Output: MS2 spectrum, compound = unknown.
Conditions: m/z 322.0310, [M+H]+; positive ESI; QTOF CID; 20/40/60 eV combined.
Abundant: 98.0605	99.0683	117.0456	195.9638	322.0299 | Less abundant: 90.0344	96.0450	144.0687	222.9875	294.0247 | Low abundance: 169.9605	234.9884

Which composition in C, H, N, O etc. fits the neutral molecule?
C12H12BrN5O
Resolved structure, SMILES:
CN1CCC(n2cc(-c3cncc(Br)c3)nn2)C1=O
